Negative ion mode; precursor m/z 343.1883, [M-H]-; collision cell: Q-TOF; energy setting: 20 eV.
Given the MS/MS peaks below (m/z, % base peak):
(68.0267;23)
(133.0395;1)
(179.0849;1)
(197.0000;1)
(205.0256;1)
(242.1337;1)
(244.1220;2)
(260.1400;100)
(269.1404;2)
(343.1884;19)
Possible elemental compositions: C17H24N6O2 (-1.4 ppm), C16H29ClN4O2 (-6.8 ppm), C15H31F2O4P (+8.1 ppm), C21H28O4 (-9.2 ppm); 37 CHNOPSFCl formulas within 10 ppm. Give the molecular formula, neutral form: C17H24N6O2. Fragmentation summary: 260.1400 C14H18N3O2-; 68.0267 C2H2N3-. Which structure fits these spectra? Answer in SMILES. CC(C)Nc1ncccc1C(=O)N1CCCC(O)(Cn2ccnn2)C1.
